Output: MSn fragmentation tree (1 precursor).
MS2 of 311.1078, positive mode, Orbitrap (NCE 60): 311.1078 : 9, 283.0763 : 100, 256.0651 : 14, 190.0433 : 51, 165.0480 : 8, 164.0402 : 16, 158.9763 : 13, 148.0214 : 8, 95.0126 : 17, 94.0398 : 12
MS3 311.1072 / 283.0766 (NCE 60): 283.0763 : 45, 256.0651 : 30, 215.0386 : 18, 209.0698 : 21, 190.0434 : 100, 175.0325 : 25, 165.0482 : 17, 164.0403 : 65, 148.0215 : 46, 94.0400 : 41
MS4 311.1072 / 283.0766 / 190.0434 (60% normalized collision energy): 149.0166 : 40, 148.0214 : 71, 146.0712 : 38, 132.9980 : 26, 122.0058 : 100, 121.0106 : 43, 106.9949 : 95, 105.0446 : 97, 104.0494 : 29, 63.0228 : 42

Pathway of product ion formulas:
C15H15N6S+, minus C2H4 gives C13H11N6S+
adduct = [M+H]+
formula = C15H14N6S
smiles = CCn1cnc2c(Nc3ccc4sc(C)nc4c3)ncnc21
